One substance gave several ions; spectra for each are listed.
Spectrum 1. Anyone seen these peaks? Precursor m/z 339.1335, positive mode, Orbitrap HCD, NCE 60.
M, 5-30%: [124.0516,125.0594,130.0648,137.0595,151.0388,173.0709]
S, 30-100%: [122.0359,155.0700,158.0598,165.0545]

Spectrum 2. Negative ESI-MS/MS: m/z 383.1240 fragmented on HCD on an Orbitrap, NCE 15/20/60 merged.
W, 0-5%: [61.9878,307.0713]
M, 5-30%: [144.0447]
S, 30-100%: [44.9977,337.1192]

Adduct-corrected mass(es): 338.1262 from 339.1335 as [M+H]+; 338.1258 from 383.1240 as [M+HCOO]-.
- Predicted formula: C19H18N2O4
- Annotate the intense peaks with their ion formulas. from the [M+H]+ precursor, 165.0545 C9H9O3+, 158.0598 C10H8NO+, 130.0648 C9H8N+, 124.0516 C7H8O2+, 122.0359 C7H6O2+
- Structure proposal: COc1cc(OC)cc(C(=O)NCc2cncc(-c3ccco3)c2)c1
